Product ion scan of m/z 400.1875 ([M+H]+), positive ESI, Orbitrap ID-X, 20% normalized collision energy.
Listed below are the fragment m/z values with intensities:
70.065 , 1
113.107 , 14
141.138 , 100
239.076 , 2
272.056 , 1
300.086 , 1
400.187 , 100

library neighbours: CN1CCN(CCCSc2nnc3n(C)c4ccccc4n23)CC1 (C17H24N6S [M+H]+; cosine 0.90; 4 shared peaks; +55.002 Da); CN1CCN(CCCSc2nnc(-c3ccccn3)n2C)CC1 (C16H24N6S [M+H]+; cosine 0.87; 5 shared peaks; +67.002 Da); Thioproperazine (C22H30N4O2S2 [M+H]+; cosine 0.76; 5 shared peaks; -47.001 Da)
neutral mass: 399.1803
formula: C22H29N3S2
fragments: 141.138 C8H17N2+, 113.107 C6H13N2+
class: Organoheterocyclic compounds > Benzothiazines > Phenothiazines
smiles: CCSc1ccc2c(c1)N(CCCN1CCN(C)CC1)c1ccccc1S2
name: thiethylperazine
